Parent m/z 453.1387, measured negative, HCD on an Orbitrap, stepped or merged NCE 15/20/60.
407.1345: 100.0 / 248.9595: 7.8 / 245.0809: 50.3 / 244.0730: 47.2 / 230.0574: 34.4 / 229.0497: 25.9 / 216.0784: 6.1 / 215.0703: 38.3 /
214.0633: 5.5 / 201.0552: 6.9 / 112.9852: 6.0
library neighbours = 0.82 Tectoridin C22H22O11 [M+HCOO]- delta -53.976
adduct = [M+HCOO]-
formula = C20H24O9
precursor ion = C21H25O11-
fragments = 407.1345 C20H23O9-, 245.0809 C14H13O4-, 244.0730 C14H12O4-
rdbe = 9
class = Organooxygen compounds
smiles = COc1cc(OC2OC(CO)C(O)C(O)C2O)cc2cc(C)c(C(C)=O)c(O)c12
name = Tinnevellin glucoside
